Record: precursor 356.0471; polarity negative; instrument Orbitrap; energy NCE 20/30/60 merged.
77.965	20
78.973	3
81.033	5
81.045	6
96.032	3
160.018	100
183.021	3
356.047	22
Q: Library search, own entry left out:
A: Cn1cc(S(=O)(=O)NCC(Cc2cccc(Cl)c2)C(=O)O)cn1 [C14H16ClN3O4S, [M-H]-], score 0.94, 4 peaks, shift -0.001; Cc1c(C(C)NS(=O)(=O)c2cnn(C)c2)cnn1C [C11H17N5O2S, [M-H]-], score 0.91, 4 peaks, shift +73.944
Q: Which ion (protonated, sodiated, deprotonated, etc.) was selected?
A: [M-H]-
Q: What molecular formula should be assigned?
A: C14H16ClN3O4S
Q: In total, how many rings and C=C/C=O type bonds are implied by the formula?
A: 8
Q: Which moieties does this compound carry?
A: carboxylic acid; sulfonamide; benzene ring; imidazole; aryl chloride
Q: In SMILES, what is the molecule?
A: Cn1cnc(S(=O)(=O)NCC(Cc2ccccc2Cl)C(=O)O)c1
